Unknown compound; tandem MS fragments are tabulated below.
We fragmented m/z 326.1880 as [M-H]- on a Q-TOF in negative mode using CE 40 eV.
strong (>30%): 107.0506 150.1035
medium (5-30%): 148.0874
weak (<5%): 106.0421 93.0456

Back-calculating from [M-H]-, 326.1880 + 1.0073 yields a neutral mass of 327.1953 Da.
Of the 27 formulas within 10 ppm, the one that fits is C19H25N3O2 (+1.8 ppm, RDBE 9).
Fragment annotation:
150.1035 C8H12N3-, loss of C11H12O2
148.0874 C8H10N3-, loss of C11H14O2
107.0506 C7H7O-, loss of C12H17N3O
Here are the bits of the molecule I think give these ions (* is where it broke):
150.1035 *N1CCCC(c2ncc[nH]2)C1
148.0874 *N1CCCC(c2ncc[nH]2)C1
107.0506 *Oc1ccccc1C
Structure: C1CC(c2ncc[nH]2)CN(C(=O)C(CC)Oc2ccccc2C)C1 (C19H25N3O2).
